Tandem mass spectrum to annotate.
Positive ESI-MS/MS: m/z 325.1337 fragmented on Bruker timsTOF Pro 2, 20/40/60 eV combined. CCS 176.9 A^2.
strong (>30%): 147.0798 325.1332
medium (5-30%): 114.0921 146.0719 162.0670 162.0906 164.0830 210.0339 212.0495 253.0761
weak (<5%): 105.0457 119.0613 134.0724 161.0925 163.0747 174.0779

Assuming [M+H]+, subtracting the adduct gives 325.1337 - 1.0073 = 324.1264 Da for the neutral.
formula_candidates=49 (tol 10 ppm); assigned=C14H20N4O3S; error=+2.5 ppm; rdbe=7
Observed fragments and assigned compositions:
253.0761 C10H13N4O2S+, loss of C4H8O
212.0495 C8H10N3O2S+, loss of C6H11NO
210.0339 C8H8N3O2S+, loss of C6H13NO
146.0719 C8H8N3+, loss of C6H13NO3S
134.0724 C7H8N3+, loss of C7H13NO3S
114.0921 C6H12NO+, loss of C8H9N3O2S
For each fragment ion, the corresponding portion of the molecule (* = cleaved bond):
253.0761 *CCN(*)S(=O)(=O)c1cnc2c(c1)c(C)nn2C
212.0495 *S(=O)(=O)c1cnc2c(c1)c(C)nn2C
210.0339 *S(=O)(=O)c1cnc2c(c1)c(C)nn2C
146.0719 *c1cnc2c(c1)c(C)nn2C
Output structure Cc1nn(C)c2ncc(S(=O)(=O)N3CCOCC3(C)C)cc12, formula C14H20N4O3S.
